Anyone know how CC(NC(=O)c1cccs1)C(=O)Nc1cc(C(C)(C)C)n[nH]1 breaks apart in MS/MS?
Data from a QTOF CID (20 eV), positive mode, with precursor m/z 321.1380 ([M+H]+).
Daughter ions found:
S over 30%:
140.1189
M 5 to 30%:
110.9903, 154.0328, 182.0276, 321.1386
W up to 5%:
303.1276
CCS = 182.7
